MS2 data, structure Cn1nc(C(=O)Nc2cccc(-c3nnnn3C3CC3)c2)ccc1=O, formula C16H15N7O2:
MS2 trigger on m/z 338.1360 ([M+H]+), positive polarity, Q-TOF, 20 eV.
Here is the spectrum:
abundant | 255.088; 137.035 [C6H5N2O2+]; 295.120; 338.137 [C16H16N7O2+]
CCS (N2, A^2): 185.7
